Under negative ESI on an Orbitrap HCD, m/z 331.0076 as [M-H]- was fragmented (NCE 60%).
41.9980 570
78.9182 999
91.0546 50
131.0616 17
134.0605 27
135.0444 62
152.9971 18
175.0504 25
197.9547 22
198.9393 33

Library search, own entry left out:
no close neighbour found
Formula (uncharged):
C15H13BrN2O2
Identify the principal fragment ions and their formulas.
91.0546 C7H7-, 78.9182 Br-, 41.9980 CNO-
Resolved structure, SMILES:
Cc1cccc(C(=O)NNC(=O)c2cccc(Br)c2)c1
